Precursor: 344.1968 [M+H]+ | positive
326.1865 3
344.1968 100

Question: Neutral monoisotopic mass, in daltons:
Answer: 343.1896
Question: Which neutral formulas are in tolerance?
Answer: C19H25N3O3 (-0.2 ppm), C11H27ClFN7O2 (-1.0 ppm), C16H29ClF3NO (+1.6 ppm), C13H26N7O2P (+2.8 ppm), C16H32ClF2NS (-4.9 ppm); 19 CHNOPSFCl formulas within 5 ppm
Question: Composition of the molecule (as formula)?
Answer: C19H25N3O3
Question: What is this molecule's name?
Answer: 1-{2-methyl-1,9-dioxa-4-azaspiro[5.5]undecan-4-yl}-2-{8-methylimidazo[1,2-a]pyridin-2-yl}ethan-1-one
Question: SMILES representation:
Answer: Cc1cccn2cc(CC(=O)N3CC(C)OC4(CCOCC4)C3)nc12
Question: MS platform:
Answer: Orbitrap ID-X
Question: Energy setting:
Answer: NCE 20
